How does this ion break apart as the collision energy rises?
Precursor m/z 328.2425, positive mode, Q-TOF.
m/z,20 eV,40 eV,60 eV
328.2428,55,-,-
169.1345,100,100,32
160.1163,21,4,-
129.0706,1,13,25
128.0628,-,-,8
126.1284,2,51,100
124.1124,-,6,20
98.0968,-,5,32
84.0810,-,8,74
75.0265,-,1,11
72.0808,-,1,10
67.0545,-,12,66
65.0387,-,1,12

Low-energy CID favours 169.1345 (C9H17N2O+), whereas high-energy CID favours 126.1284 (C8H16N+).
Adduct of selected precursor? [M+H]+. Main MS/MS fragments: 169.1345 C9H17N2O+; 160.1163 C8H18NS+; 126.1284 C8H16N+; 124.1124 C8H14N+; 98.0968 C6H12N+; 84.0810 C5H10N+; 75.0265 C3H7S+; 67.0545 C5H7+. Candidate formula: C17H33N3OS. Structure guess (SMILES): C(C)SC1CCC(N(C)C(=O)NC2CCN(CCC)CC2)C1.
